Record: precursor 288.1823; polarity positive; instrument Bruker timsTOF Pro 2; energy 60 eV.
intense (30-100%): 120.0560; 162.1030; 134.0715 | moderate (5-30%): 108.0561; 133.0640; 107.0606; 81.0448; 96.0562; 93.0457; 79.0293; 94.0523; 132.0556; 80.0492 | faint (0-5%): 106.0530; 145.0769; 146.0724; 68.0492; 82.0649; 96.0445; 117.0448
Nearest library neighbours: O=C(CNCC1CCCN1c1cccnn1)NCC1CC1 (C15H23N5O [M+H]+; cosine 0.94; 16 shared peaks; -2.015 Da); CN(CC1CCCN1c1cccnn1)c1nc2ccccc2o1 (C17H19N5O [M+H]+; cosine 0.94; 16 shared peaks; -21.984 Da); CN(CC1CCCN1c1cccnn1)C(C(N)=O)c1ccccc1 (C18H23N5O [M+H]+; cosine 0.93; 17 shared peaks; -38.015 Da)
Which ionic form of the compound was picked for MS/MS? [M+H]+
Which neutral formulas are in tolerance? C7H23ClFN9 (+0.4 ppm), C15H21N5O (+1.4 ppm), C9H23F2N5O3 (-6.5 ppm); 9 CHNOPSFCl formulas within 10 ppm
Give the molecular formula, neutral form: C15H21N5O
What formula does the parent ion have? C15H22N5O+
Structure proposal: Cc1cc(CN(C)CC2CCCN2c2cccnn2)on1
